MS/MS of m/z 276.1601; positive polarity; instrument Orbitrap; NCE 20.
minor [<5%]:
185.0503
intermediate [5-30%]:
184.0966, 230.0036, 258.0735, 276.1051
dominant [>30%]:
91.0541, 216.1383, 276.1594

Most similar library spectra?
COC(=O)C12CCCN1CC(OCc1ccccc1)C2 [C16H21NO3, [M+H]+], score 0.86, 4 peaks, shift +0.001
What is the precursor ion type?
[M+H]+
Formula:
C13H22FNO4
Proposed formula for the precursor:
C13H23FNO4+
For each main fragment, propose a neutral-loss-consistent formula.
184.0966 C9H14NO3+
From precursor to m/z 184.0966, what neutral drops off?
C4H9FO
